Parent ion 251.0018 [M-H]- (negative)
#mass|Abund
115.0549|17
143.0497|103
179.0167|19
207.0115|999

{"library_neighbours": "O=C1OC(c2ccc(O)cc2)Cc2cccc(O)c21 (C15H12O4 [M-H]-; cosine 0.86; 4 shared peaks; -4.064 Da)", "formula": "C11H8O5S", "fragments": "207.0115 C10H7O3S-", "smiles": "S(=O)(=O)(c1ccccc1)c1occc1C(=O)O", "instrument": "Orbitrap ID-X", "collision_energy": "NCE 20"}
